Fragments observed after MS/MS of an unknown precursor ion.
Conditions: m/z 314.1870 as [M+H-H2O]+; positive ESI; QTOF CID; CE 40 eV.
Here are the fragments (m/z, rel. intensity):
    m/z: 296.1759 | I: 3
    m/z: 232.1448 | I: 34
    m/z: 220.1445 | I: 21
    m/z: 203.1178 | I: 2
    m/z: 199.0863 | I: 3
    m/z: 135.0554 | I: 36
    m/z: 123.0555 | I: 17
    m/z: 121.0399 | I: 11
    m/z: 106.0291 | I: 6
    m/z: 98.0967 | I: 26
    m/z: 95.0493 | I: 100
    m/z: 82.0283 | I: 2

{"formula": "C18H25N3O3", "smiles": "CCC(O)CN1CCN(C(=O)C(C)Oc2ccccc2C#N)CC1"}
